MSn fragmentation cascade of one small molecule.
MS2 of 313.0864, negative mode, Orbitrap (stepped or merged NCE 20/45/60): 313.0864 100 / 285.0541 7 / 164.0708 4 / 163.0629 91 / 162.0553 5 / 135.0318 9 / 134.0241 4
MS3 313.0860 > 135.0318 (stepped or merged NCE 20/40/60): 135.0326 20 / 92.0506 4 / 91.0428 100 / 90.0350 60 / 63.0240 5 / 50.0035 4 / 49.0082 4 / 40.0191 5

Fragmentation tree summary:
C13H17N2O5S- -(C6H12NO3S)-> C7H5NO2-
adduct: [M-H]-
formula: C13H18N2O5S
smiles: CCOC(=O)c1ccc(NS(=O)(=O)N2CCOCC2)cc1
